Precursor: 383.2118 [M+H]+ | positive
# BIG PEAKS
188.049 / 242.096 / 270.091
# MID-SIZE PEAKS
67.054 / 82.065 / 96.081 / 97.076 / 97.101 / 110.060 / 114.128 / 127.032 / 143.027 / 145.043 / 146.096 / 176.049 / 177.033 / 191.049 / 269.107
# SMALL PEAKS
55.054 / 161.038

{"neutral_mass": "382.2039", "formula": "C18H30N4O3S", "smiles": "CCn1cnc(S(=O)(=O)N2CCC(C(=O)NC3CCCCCC3)CC2)c1", "instrument": "Orbitrap ID-X", "collision_energy": "NCE 45"}
